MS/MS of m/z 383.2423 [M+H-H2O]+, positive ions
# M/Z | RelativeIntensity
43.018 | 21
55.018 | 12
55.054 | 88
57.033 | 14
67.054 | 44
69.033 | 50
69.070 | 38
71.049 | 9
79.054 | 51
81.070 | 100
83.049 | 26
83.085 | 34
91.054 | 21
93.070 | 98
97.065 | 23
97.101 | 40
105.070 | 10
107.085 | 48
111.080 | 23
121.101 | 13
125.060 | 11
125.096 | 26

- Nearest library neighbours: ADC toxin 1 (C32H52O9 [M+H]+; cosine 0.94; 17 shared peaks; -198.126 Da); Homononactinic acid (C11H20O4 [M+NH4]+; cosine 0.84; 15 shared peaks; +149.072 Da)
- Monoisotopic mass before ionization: 400.2461
- Give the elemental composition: C21H36O7
- Which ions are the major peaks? 107.085 C8H11+; 97.101 C7H13+; 93.070 C7H9+; 81.070 C6H9+; 79.054 C6H7+; 69.033 C4H5O+; 67.054 C5H7+; 55.054 C4H7+
- Notes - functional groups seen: carboxylic acid; ester; alcohol
- Canonical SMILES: CCC(O)CC1CCC(C(C)C(=O)OC(C)CC2CCC(C(C)C(=O)O)O2)O1
- What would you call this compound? Bonactin
- Producer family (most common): Streptomycetaceae
- Instrument: Orbitrap ID-X
- Collision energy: 60% (normalized)
